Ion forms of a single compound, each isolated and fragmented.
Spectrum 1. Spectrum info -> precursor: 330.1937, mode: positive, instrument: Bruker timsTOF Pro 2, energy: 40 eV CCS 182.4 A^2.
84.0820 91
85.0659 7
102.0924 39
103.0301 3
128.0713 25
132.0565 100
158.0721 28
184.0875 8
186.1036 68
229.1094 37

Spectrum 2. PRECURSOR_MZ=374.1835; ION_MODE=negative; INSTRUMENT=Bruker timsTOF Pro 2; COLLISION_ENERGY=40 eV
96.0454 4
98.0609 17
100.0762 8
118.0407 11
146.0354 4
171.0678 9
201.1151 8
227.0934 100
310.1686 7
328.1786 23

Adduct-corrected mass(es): 329.1864 from 330.1937 as [M+H]+; 329.1853 from 374.1835 as [M+HCOO]-.
Question: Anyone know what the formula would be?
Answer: C17H23N5O2
Question: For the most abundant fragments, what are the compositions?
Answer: from the [M+H]+ precursor, 229.1094 C12H13N4O+, 186.1036 C11H12N3+, 132.0565 C7H6N3+, 102.0924 C5H12NO+, 84.0820 C5H10N+
Question: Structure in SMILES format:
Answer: N#Cc1ccc(N2CCC(NC(=O)N3CCCC(O)C3)CC2)nc1
